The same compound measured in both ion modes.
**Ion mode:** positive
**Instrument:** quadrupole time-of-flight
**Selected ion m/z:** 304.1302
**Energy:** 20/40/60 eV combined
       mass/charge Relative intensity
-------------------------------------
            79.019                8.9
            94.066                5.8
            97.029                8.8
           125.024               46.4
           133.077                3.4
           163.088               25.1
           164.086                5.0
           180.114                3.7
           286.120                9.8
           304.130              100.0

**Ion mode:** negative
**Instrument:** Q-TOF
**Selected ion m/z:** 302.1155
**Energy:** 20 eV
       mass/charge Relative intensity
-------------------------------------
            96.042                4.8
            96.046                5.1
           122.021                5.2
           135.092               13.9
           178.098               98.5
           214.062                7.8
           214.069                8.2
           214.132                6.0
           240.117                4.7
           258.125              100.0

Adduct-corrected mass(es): 303.1229 from 304.1302 as [M+H]+, 303.1228 from 302.1155 as [M-H]-.
{"formula": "C15H17N3O4", "fragments": "from the [M-H]- precursor, 258.125 C14H16N3O2-, 214.062 C11H8N3O2-, 178.098 C9H12N3O-, 135.092 C8H11N2-, 96.046 C5H6NO-", "smiles": "Cc1ncc(C(=O)NCc2ccc(C(=O)O)o2)c(C(C)C)n1", "name": "5-({[2-methyl-4-(propan-2-yl)pyrimidin-5-yl]formamido}methyl)furan-2-carboxylic acid"}
